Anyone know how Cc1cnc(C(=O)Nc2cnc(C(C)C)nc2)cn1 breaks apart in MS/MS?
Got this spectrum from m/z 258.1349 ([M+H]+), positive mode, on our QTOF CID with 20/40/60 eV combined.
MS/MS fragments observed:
(95.0612, 14) <C5H7N2+>
(148.0513, 26) <C7H6N3O+>
(149.0588, 19) <C7H7N3O+>
(162.0667, 2) <C8H8N3O+>
(164.0827, 42) <C8H10N3O+>
(189.0777, 5)
(258.1358, 100) <C13H16N5O+>
Collision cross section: 163.2
